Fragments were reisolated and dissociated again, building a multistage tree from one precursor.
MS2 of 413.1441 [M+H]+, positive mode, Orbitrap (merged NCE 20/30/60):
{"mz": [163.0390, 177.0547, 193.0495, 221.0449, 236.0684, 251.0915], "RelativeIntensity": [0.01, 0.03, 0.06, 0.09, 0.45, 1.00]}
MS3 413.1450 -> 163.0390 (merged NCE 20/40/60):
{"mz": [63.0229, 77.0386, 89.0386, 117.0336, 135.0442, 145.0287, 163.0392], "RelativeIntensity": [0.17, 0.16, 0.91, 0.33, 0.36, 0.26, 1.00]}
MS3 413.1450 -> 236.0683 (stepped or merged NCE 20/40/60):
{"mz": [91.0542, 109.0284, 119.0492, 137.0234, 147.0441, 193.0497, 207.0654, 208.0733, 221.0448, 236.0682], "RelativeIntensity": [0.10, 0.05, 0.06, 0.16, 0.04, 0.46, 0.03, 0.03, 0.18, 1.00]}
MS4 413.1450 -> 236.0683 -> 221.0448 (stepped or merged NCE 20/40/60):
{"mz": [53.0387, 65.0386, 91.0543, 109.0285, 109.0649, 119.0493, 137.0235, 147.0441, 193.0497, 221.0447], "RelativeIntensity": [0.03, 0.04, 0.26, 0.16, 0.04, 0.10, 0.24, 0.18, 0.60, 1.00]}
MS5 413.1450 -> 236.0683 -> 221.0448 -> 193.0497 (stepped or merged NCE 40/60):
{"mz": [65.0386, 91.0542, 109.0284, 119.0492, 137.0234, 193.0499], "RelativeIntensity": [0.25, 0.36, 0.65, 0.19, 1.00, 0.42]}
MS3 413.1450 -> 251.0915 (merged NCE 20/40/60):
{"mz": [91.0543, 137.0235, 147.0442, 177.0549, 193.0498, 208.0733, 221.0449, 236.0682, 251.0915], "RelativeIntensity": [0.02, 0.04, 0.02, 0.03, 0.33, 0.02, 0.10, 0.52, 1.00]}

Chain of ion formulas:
C19H25O10+ -(C7H13O5)-> C12H12O5+ -(CH3)-> C11H9O5+ -(CO)-> C10H9O4+
C19H25O10+ -(C6H10O5)-> C13H15O5+
Neutral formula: C19H24O10. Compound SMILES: COc1cc(C)c2c(OC)c(C)c(=O)oc2c1OC1OC(CO)C(O)C(O)C1O.
